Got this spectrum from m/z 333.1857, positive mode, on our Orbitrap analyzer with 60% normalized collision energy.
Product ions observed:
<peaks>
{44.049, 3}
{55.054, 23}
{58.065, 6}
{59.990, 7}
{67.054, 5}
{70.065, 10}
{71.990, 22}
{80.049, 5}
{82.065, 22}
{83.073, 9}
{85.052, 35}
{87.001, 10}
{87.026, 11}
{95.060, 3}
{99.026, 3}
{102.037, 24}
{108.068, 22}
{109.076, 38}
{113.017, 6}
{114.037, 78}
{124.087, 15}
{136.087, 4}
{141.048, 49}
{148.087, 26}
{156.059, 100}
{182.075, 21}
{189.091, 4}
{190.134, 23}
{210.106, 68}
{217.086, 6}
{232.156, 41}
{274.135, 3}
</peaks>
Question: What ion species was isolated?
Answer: [M+H]+
Question: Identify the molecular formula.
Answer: C16H24N6S
Question: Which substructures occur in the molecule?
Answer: piperidine; pyrimidine
Question: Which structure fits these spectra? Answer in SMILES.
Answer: c1nc(N(C)C2CCCN(c3nc(C(C)C)ns3)C2)ncc1C
Question: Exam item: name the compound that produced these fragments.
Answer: N,5-dimethyl-N-{1-[3-(propan-2-yl)-1,2,4-thiadiazol-5-yl]piperidin-3-yl}pyrimidin-2-amine
